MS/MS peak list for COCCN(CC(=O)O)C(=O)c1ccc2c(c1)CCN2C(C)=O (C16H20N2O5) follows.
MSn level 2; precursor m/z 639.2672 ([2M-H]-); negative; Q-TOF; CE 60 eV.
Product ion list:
moz:160.076, intensity:24, label:C10H10NO-
moz:201.103, intensity:68, label:C12H13N2O-
moz:214.073, intensity:9
moz:217.097, intensity:7, label:C12H13N2O2-
moz:225.104, intensity:4, label:C14H13N2O-
moz:231.113, intensity:10, label:C13H15N2O2-
moz:233.129, intensity:25, label:C13H17N2O2-
moz:241.098, intensity:13, label:C14H13N2O2-
moz:243.113, intensity:61, label:C14H15N2O2-
moz:273.124, intensity:100, label:C15H17N2O3-
moz:275.141, intensity:6, label:C15H19N2O3-
moz:319.131, intensity:21, label:C16H19N2O5-
CCS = 242.3
